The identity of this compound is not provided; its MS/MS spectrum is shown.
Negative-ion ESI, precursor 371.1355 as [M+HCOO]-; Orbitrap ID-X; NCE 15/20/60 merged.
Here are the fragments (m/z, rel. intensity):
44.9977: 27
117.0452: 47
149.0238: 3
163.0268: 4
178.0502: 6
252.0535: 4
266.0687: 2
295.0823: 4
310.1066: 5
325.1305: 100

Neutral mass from [M+HCOO]-: 371.1355 - 44.9982 = 326.1373 Da.
Mass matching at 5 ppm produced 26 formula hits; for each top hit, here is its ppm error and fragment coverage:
C12H19ClN8O +0.8 ppm, 100%
C15H20F2N4S -1.2 ppm, 100%
C17H18N4O3 -1.8 ppm, 100%
Tie-break: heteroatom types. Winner C17H18N4O3 (-1.8 ppm, RDBE 11); runner-up C12H19ClN8O needs more element kinds.
Explained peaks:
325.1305 C17H17N4O3-, loss of formic acid from the adduct (CH2O2)
295.0823 C15H11N4O3-, loss of C3H8O2
Final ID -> COc1cc(-c2nnn(-c3ccccc3)c2N)cc(OC)c1OC | C17H18N4O3
